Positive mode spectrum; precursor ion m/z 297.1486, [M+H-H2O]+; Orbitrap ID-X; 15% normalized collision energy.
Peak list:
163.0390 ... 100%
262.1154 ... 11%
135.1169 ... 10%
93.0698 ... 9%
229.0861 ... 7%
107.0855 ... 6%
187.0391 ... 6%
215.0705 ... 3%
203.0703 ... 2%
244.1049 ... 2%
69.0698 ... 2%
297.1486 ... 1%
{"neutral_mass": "314.1518", "precursor_ion": "C19H21O3+", "fragments": "229.0861 C14H13O3+, 163.0390 C9H7O3+, 135.1169 C10H15+, 107.0855 C8H11+, 93.0698 C7H9+", "neutral_losses": "C5H8 (isoprene (C5H8)) to 229.0861", "formula": "C19H22O4", "rdbe": "9", "class": "Terpene lactones", "np_class": "Shikimates and Phenylpropanoids / Coumarins", "groups": "alcohol, benzene ring", "smiles": "CC(C)=CC(O)CC(C)=CCOc1ccc2ccc(=O)oc2c1", "name": "Anisocoumarin h"}
